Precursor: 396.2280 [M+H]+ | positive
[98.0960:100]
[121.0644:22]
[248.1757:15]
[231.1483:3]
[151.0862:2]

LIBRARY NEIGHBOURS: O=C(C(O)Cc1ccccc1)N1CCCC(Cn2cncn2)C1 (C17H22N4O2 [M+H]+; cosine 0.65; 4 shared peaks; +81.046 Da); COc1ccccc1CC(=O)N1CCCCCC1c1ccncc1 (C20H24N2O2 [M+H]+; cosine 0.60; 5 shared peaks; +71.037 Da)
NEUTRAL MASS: 395.2209
CANDIDATE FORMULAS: C23H29N3O3 (-0.4 ppm), C18H29F4N3O2 (+2.9 ppm), C18H38ClN3S2 (+2.9 ppm); 25 CHNOPSFCl formulas within 5 ppm
FORMULA: C23H29N3O3
GROUPS: amide, methoxy, benzene ring, piperidine
SMILES: COc1ccccc1CC(=O)N1CCC(Cn2nc3c(cc2=O)CCCC3)CC1
INSTRUMENT: Orbitrap ID-X
COLLISION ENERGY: NCE 45
